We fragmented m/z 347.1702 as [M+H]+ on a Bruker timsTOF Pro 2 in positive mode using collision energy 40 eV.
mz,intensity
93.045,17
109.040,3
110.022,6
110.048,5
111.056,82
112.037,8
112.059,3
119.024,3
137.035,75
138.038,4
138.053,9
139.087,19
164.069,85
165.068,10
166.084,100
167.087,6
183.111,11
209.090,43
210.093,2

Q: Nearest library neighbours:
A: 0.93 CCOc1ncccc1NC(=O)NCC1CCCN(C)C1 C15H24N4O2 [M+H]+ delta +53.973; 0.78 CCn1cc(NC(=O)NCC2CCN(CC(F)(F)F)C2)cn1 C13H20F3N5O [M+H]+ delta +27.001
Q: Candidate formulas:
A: C15H21F3N4O2 (+3.6 ppm), C10H22N10O2S (-5.4 ppm), C11H28FN4O3PS (+7.4 ppm), C12H22N6O6 (+8.2 ppm), C18H28F2S2 (+8.3 ppm); 53 CHNOPSFCl formulas within 10 ppm
Q: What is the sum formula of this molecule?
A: C15H21F3N4O2
Q: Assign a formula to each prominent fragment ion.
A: 166.084 C7H11F3N+, 164.069 C7H9F3N+, 111.056 C5H7N2O+
Q: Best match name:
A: 1-(2-ethoxypyridin-3-yl)-3-{[1-(2,2,2-trifluoroethyl)pyrrolidin-3-yl]methyl}urea
Q: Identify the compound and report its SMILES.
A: CCOc1ncccc1NC(=O)NCC1CCN(CC(F)(F)F)C1
